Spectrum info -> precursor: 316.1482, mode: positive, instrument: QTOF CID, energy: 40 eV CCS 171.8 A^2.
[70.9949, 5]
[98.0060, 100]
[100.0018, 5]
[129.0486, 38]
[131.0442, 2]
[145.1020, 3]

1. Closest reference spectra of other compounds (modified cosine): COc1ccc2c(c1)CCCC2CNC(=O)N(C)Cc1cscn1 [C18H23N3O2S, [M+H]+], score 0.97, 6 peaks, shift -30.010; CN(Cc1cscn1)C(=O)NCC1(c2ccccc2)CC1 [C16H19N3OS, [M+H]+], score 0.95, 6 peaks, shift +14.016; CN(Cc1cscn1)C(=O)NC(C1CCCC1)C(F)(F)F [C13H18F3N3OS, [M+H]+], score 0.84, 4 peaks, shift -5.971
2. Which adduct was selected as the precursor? [M+H]+
3. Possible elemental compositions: C11H20F3N3O4 (+1.1 ppm), C17H21N3OS (+1.2 ppm), C22H18FN (-4.5 ppm); 34 CHNOPSFCl formulas within 10 ppm
4. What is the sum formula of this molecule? C17H21N3OS
5. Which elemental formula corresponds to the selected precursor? C17H22N3OS+
6. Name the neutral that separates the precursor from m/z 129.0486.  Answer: C12H13NO
7. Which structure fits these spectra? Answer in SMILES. CN(Cc1cscn1)C(=O)NCC1CCCc2ccccc21
